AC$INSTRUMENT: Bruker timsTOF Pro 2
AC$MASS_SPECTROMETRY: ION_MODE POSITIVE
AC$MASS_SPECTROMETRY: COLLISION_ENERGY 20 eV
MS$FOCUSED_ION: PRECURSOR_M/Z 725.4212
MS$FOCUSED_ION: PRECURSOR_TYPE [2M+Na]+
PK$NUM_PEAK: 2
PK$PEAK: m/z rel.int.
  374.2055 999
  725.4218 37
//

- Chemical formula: C18H29N3O4
